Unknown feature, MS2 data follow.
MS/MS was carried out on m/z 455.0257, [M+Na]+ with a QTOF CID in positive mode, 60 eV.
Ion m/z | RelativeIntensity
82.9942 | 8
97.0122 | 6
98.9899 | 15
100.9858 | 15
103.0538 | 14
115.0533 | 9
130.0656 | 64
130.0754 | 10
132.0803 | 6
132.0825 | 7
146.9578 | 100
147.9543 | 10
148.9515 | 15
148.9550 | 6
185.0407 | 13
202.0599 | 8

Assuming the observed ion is [M+Na]+, M is 455.0257 - 22.9892 = 432.0365 Da.
Q: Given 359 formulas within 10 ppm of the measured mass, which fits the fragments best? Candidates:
C11H15Cl2FN6O7 +0.3 ppm, 100%
C12H12F4N4O7S +0.5 ppm, 100%
C20H17ClN2O3S2 -1.0 ppm, 100%
Both C20H17ClN2O3S2 and C11H15Cl2FN6O7 annotate the same product ions, yet the formula is C20H17ClN2O3S2 (-1.0 ppm, RDBE 13).
Reading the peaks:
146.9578 C4H3O2S2+, loss of C16H14ClN2NaO
132.0803 C9H10N+, loss of C11H7ClNNaO3S2
130.0656 C9H8N+, loss of C11H9ClNNaO3S2
115.0533 C9H7+, loss of C11H10ClN2NaO3S2
103.0538 C8H7+, loss of C12H10ClN2NaO3S2
82.9942 C4H3S+, loss of C16H14ClN2NaO3S
Fragment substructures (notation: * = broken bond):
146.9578 *S(=O)(=O)c1cccs1
132.0803 *C1Cc2ccccc2CN1*
130.0656 *C1Cc2ccccc2CN1*
103.0538 *Cc1ccccc1C*
Annotated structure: N-(2-chlorophenyl)-2-(thiophene-2-sulfonyl)-1,2,3,4-tetrahydroisoquinoline-3-carboxamide (C20H17ClN2O3S2), O=C(Nc1ccccc1Cl)C1Cc2ccccc2CN1S(=O)(=O)c1cccs1
